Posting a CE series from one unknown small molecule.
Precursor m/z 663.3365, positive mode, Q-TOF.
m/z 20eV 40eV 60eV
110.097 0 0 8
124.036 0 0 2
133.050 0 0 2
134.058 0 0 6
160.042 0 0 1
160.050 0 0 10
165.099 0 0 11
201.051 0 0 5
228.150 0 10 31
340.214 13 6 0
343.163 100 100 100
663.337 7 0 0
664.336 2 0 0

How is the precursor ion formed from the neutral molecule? [2M+Na]+. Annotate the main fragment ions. 343.163 C17H24N2NaO4+, 165.099 C7H14N2NaO+. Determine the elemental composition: C17H24N2O4. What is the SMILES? C1C2OCCN(C)C2CN1C(=O)COc1ccc(C)cc1OC.
